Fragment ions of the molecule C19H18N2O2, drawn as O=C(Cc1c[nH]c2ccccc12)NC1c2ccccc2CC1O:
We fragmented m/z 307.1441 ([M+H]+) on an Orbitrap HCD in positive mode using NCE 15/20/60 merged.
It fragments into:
130.0649:100 = C9H8N+;
175.0866:86 = C10H11N2O+;
133.0646:39 = C9H9O+;
105.0695:25 = C8H9+;
158.0599:13 = C10H8NO+;
79.0538:7 = C6H7+;
115.0539:6 = C9H7+;
103.0538:6 = C8H7+
